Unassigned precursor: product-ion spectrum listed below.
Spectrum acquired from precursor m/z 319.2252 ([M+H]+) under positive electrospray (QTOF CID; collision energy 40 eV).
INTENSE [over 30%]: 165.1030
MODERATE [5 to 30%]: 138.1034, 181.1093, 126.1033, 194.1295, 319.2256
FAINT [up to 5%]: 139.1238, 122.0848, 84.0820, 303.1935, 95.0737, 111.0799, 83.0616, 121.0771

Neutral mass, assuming [M+H]+: 319.2252 - 1.0073 = 318.2179 Da.
Q: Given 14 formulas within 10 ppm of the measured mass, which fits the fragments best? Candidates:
C13H27FN6O2 -0.1 ppm, 25%
C14H31N4O2P -1.7 ppm, 25%
C16H26N6O +3.5 ppm, 98%
Selected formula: C16H26N6O (error +3.5 ppm, RDBE 7).
Assigned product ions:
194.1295 C10H16N3O+, loss of C6H11N3
181.1093 C8H13N4O+, loss of C8H14N2
165.1030 C9H13N2O+, loss of C7H14N4
138.1034 C7H12N3+, loss of C9H15N3O
126.1033 C6H12N3+, loss of C10H15N3O
The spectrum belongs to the C16H26N6O compound n1c(C(C)(C)C)cc(C(=O)NCc2nnc(C(C)C)n2C)n1C.
